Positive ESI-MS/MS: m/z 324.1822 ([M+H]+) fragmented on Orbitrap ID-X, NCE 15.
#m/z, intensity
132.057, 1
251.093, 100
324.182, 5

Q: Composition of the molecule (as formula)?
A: C18H21N5O
Q: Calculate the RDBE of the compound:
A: 11
Q: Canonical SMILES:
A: CCN(CC)C(=O)c1ccc(NCc2cnc3ccnn3c2)cc1
Q: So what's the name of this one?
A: N,N-diethyl-4-[({pyrazolo[1,5-a]pyrimidin-6-yl}methyl)amino]benzamide
